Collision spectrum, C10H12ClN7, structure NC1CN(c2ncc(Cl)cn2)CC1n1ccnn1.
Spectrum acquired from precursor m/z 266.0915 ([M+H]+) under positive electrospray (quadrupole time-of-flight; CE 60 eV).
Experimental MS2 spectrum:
85.980 57
93.045 19
103.006 18
112.991 100
115.007 26
117.045 17
118.053 55
130.017 33
142.017 47
153.022 17
154.018 26
180.033 31
Collision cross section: 161.5
